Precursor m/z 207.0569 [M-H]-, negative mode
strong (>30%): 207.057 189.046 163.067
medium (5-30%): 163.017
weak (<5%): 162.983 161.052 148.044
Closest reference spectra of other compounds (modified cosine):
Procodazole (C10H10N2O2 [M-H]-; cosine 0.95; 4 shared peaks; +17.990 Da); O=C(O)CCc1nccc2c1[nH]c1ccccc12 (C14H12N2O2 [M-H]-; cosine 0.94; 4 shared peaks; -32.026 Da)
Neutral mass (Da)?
208.0648
Formula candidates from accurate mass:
C5H10ClFN6 (+1.1 ppm), C13H8N2O (+2.5 ppm), C10H9FN2O2 (-3.0 ppm)
Suggest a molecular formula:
C10H9FN2O2
Name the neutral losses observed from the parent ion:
H2O (water) to 189.046, CO2 (carbon dioxide) to 163.067
2D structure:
O=C(O)CCc1nc2c(F)cccc2[nH]1
Instrument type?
Orbitrap ID-X
Collision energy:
NCE 20
